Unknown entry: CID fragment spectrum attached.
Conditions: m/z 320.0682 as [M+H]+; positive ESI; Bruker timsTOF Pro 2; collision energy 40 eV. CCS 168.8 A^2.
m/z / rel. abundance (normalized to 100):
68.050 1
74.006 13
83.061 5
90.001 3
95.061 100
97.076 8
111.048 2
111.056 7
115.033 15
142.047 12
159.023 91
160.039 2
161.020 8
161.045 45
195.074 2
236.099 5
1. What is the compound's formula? C12H12F3N3O2S
2. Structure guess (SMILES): Cc1nc(S(=O)(=O)Nc2ccc(C(F)(F)F)cc2)cn1C
